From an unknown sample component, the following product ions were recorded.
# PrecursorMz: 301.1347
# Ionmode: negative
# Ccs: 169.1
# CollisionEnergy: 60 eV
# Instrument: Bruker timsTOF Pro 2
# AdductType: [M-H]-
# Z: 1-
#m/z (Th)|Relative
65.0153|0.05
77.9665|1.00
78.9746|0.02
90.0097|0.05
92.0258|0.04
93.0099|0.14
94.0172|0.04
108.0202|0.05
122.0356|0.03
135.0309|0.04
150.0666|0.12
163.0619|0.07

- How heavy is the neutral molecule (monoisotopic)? 302.1413
- Any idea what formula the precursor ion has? C12H21N4O3S-
- Neutral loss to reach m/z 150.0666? C5H13NO2S
- Assigned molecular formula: C12H22N4O3S
- Compute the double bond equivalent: 4
- Output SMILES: CCC(CC)CN(CC)C(=O)c1c[nH]nc1S(N)(=O)=O
